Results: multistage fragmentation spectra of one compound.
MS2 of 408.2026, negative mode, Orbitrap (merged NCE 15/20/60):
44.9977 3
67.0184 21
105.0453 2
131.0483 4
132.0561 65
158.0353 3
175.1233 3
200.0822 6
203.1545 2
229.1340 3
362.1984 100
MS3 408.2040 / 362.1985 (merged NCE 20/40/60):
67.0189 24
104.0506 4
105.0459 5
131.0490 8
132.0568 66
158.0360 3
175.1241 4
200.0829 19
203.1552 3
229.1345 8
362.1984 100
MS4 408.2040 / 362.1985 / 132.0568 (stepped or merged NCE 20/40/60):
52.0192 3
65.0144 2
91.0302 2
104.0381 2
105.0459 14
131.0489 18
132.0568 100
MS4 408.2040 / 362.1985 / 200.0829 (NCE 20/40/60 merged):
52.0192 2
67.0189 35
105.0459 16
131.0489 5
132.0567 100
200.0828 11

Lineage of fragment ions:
C22H26N5O3-, minus CH2O2 gives C21H24N5O-, minus C14H18N2O gives C7H6N3-
C22H26N5O3-, minus CH2O2 gives C21H24N5O-, minus C10H14N2 gives C11H10N3O-
How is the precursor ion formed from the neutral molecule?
[M+HCOO]-
Which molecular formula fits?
C21H25N5O
What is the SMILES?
O=C(Nc1ccc2[nH]ncc2c1)C1CCn2c(cnc2C2CCCCC2)C1
